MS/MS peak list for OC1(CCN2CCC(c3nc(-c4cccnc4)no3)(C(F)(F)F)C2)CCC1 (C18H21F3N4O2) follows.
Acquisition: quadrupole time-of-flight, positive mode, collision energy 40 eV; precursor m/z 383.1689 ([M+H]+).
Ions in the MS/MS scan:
strong (>30%): 132.056 297.096
medium (5-30%): 150.053 196.058
weak (<5%): 78.034 137.021 146.038
CCS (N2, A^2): 184.0
